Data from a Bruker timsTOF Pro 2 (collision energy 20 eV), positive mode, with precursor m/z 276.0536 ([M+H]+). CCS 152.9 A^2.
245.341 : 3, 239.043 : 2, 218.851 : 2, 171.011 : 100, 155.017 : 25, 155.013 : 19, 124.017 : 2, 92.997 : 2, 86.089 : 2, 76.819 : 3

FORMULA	C10H13NO6S
PRECURSOR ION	C10H14NO6S+
SMILES	COc1ccccc1S(=O)(=O)NC(CO)C(=O)O
NAME	(2R)-3-hydroxy-2-(2-methoxybenzenesulfonamido)propanoic acid
